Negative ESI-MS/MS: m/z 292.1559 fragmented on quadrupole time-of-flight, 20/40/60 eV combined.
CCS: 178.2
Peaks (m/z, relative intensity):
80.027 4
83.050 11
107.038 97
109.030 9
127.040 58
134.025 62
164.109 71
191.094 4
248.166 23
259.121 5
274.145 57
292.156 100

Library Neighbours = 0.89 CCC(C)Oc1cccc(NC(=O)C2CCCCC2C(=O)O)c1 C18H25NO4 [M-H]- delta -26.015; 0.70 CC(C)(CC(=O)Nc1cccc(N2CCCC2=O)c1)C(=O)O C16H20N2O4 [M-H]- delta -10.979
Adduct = [M-H]-
Candidate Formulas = C16H23NO4 (+1.6 ppm), C13H24FNO5 (-2.3 ppm), C10H24N5O3P (+5.1 ppm), C17H24FNS (+6.2 ppm); 15 CHNOPSFCl formulas within 10 ppm
Formula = C16H23NO4
Fragments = 274.145 C16H20NO3-, 248.166 C15H22NO2-, 164.109 C10H14NO-, 134.025 C7H4NO2-, 127.040 C6H7O3-, 109.030 C6H5O2-, 107.038 C6H5NO-, 83.050 C5H7O-
Neutral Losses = H2O (water) to 274.145, CO2 (carbon dioxide) to 248.166
Smiles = CCC(C)Oc1cccc(NC(=O)CC(C)(C)C(=O)O)c1
Name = 3-{[3-(butan-2-yloxy)phenyl]carbamoyl}-2,2-dimethylpropanoic acid
